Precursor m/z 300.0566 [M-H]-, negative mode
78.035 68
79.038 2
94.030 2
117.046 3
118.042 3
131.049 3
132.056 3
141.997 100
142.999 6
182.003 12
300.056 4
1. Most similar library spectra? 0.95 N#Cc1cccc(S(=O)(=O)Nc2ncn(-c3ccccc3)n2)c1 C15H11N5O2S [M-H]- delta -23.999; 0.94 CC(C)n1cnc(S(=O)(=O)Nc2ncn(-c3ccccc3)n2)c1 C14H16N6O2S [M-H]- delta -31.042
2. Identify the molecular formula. C13H11N5O2S
3. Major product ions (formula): 141.997 C5H4NO2S-; 78.035 C5H4N-
4. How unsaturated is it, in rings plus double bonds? 11
5. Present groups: sulfonamide, benzene ring, pyridine
6. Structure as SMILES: O=S(=O)(Nc1ncn(-c2ccccc2)n1)c1cccnc1
7. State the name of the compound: N-(1-phenyl-1H-1,2,4-triazol-3-yl)pyridine-3-sulfonamide
8. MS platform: Bruker timsTOF Pro 2
9. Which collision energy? 40 eV
10. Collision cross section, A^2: 168.1
